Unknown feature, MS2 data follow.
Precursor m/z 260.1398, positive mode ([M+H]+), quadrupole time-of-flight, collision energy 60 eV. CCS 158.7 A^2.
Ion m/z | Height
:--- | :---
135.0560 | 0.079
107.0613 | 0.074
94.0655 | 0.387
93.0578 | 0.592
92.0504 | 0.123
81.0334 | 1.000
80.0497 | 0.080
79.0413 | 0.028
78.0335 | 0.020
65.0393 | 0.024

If [M+H]+ is correct, the neutral compound is 260.1398 - 1.0073 = 259.1325 Da.
Mass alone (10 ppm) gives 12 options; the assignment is C14H17N3O2, error +1.7 ppm, RDBE 8.
The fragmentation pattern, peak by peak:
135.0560 C7H7N2O+, loss of C7H11NO
107.0613 C6H7N2+, loss of C8H11NO2
94.0655 C6H8N+, loss of C8H10N2O2
93.0578 C6H7N+, loss of C8H11N2O2
92.0504 C6H6N+, loss of C8H12N2O2
81.0334 C5H5O+, loss of C9H13N3O
80.0497 C5H6N+, loss of C9H12N2O2
Annotated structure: 2-amino-N-[(furan-2-yl)methyl]-N-[(pyridin-3-yl)methyl]propanamide (C14H17N3O2), CC(N)C(=O)N(Cc1cccnc1)Cc1ccco1
No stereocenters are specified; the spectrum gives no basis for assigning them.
